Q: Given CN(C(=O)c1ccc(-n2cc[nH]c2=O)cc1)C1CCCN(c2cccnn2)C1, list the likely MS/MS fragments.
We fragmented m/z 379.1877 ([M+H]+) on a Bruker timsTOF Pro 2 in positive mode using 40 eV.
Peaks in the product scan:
# strong (over 30%)
187.0509 [C10H7N2O2+]
# medium (5 to 30%)
159.0559 [C9H7N2O+]; 162.1031 [C9H12N3+]
# weak (up to 5%)
108.0564 [C5H6N3+]
Ion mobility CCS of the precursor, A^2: 184.1
